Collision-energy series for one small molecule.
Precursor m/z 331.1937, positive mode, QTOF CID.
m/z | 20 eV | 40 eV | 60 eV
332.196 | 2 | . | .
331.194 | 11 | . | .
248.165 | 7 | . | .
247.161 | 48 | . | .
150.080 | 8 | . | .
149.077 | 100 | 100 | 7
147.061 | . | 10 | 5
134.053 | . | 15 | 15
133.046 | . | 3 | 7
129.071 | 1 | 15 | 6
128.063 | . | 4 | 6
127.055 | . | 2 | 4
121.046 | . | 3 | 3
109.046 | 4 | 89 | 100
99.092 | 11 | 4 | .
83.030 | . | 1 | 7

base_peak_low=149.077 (C10H10F+); base_peak_high=109.046 (C7H6F+)
- Which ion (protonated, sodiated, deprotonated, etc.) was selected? [M+H]+
- Major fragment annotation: 247.161 C15H20FN2+; 149.077 C10H10F+; 134.053 C9H7F+; 109.046 C7H6F+; 99.092 C5H11N2+
- Which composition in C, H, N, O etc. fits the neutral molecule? C18H23FN4O
- Identify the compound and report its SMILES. Cc1noc(C2CN(CC3CC3c3ccc(F)cc3)CCN2C)n1
